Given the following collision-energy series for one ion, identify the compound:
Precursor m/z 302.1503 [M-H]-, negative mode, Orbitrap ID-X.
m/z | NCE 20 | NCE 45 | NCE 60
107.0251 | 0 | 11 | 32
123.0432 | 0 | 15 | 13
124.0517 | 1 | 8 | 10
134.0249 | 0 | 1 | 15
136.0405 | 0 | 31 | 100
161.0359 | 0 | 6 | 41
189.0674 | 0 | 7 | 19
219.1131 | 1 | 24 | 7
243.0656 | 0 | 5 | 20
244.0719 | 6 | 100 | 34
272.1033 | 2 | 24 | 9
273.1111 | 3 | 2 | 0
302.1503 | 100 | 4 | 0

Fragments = 272.1033 C14H14N3O3-, 244.0719 C12H10N3O3-, 243.0656 C12H9N3O3-, 124.0517 C5H6N3O-, 123.0432 C5H5N3O-, 107.0251 C5H3N2O-
Formula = C16H21N3O3
Smiles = c1cc(CNc2nc(=O)cc(C)[nH]2)cc(OCC)c1OCC
